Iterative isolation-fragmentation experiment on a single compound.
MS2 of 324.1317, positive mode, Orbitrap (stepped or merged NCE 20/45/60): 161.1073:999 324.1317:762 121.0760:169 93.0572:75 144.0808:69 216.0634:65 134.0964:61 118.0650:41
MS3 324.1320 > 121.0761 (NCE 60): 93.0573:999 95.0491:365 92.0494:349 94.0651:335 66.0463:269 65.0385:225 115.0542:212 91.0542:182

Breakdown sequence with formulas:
C16H17F3N3O+ -(C9H8F3NO)-> C7H9N2+
Q: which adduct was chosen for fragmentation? [M+H]+
Neutral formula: C16H16F3N3O
Structural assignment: c1cc(OC2CCN(c3ccnc(C)c3)C2)ncc1C(F)(F)F
